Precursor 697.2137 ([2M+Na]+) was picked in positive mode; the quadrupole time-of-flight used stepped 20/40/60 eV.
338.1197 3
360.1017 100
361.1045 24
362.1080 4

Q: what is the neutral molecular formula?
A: C20H16FNO3
Q: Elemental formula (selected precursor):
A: C40H32F2N2NaO6+
Q: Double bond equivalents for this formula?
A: 13
